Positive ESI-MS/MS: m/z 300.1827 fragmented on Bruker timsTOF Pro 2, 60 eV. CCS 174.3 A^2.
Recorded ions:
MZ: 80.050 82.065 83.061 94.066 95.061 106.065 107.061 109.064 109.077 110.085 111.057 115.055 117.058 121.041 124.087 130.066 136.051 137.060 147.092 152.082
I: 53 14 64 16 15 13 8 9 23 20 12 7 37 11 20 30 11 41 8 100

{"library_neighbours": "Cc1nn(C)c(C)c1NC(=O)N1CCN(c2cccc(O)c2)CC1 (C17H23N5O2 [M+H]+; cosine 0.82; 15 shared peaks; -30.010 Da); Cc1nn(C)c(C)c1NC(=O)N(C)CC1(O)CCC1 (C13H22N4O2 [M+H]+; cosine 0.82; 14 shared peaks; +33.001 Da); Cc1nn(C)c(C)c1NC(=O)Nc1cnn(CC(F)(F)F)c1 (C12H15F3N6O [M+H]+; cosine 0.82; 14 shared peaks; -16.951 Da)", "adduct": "[M+H]+", "formula": "C16H21N5O", "smiles": "Cc1nn(C)c(C)c1NC(=O)N1CCCC1c1cccnc1"}
